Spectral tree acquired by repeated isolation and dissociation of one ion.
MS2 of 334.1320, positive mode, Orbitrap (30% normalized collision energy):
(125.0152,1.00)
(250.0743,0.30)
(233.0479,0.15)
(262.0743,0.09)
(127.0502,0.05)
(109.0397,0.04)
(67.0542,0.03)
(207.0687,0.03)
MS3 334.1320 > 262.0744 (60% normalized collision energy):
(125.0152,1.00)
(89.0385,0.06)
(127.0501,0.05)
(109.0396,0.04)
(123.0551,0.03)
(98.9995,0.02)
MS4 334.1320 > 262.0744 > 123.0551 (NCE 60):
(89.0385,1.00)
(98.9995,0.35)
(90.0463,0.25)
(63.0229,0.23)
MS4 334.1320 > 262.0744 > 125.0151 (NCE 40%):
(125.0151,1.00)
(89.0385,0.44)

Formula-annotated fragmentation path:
C17H21ClN3O2+ -(C4H8O)-> C13H13ClN3O+ -(C7H6ClN)-> C6H7N2O+
C17H21ClN3O2+ -(C4H8O)-> C13H13ClN3O+ -(C6H7N3O)-> C7H6Cl+
1. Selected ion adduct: [M+H]+
2. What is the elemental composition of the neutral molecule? C17H20ClN3O2
3. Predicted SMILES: Cc1cc(C(=O)NCc2ccccc2Cl)n(C2CCOCC2)n1
